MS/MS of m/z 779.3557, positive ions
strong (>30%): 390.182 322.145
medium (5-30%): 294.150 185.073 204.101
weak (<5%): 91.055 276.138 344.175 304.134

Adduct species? [2M+H]+. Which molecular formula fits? C23H23N3O3. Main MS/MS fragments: 390.182 C23H24N3O3+; 322.145 C20H20NO3+; 294.150 C19H20NO2+; 204.101 C12H14NO2+; 185.073 C11H9N2O+. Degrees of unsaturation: 14. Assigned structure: O=C(c1ccc(Cn2cccn2)cc1)N1CCC(C(=O)O)(c2ccccc2)CC1. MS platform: Bruker timsTOF Pro 2. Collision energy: stepped 20/40/60 eV. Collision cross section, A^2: 279.5.
